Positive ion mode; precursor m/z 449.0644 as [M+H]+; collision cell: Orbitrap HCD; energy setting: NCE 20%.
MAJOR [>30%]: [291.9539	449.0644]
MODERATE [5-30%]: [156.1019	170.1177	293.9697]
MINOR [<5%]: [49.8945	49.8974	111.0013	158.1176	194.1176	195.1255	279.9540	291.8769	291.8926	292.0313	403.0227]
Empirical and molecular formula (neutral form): C19H21BrN4O2S. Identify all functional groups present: ester; tertiary amine; benzene ring; piperidine; thiazole; aryl bromide. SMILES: CCOC(=O)C1CCCN(Cc2cn3c(-c4ccc(Br)cc4)nnc3s2)C1.
